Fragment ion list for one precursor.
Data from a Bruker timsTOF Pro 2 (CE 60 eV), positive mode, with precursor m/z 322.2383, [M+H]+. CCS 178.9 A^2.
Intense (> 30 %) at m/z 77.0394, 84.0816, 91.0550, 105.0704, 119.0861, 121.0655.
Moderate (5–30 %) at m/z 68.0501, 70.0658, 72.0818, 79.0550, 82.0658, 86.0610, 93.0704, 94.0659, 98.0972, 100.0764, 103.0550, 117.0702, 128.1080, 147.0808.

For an [M+H]+ ion, the uncharged species has mass 322.2383 - 1.0073 = 321.2310 Da.
The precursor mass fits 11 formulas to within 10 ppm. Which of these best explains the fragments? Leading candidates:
C12H31N7OS -0.2 ppm, 27%
C19H31NO3 +2.0 ppm, 100%
C13H32N5O2P +5.2 ppm, 27%
C17H28FN5 -5.8 ppm, 86%
C12H28FN7O2 +6.8 ppm, 27%
The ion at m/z 121.0655 discriminates the candidates: C19H31NO3 gives C8H9O+, while C17H28FN5 offers no subformula.
Given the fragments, C19H31NO3 is the most plausible formula (+2.0 ppm; RDBE 5).
Identify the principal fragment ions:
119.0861 C9H11+, loss of C10H21NO3
105.0704 C8H9+, loss of C11H23NO3
91.0550 C7H7+, loss of C12H25NO3
84.0816 C5H10N+, loss of C14H22O3
77.0394 C6H5+, loss of C13H27NO3; phenyl
Fragment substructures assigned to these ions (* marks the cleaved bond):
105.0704 *c1c(C)cccc1C
All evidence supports C19H31NO3 with the connectivity Cc1cccc(C)c1OCC(O)CNC1CC(C)(C)OC1(C)C.
Note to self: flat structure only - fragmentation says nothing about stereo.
